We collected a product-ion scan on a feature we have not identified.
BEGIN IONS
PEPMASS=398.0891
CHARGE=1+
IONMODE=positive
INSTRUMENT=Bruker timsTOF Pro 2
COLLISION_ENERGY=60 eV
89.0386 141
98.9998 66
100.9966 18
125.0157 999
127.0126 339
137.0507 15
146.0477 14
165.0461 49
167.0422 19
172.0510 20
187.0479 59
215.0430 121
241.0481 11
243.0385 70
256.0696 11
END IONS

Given [M+H]+, one obtains M = 398.0891 - 1.0073 = 397.0818 Da.
We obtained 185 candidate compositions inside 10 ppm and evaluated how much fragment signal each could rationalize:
C14H17ClN7O3P -0.2 ppm, 100%
C18H12FN5O5 -1.1 ppm, 100%
C13H12F5N5O4 +2.2 ppm, 100%
C18H15ClF3N3O2 +3.4 ppm, 100%
Fragments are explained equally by C18H15ClF3N3O2 and C18H12FN5O5; identified formula C18H15ClF3N3O2 (+3.4 ppm, RDBE 11).
MS2 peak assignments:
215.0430 C9H6F3N2O+, loss of C9H10ClNO
187.0479 C8H6F3N2+, loss of C10H10ClNO2
89.0386 C7H5+, loss of C11H11ClF3N3O2
Match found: C18H15ClF3N3O2 / CN(Cc1ccccc1Cl)C(=O)c1ccc2c(c1)[nH]c(=O)n2CC(F)(F)F
